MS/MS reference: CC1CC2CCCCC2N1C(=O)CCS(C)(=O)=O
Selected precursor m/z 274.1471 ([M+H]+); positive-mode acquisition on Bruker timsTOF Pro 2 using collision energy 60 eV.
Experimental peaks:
"m/z","I"
"77.0392","14"
"79.0546","44"
"81.0703","100"
"93.0705","3"
"95.0863","6"
"96.0808","11"
"98.0607","3"
"123.1169","2"
"138.1278","5"
"140.1441","4"
"194.1551","2"
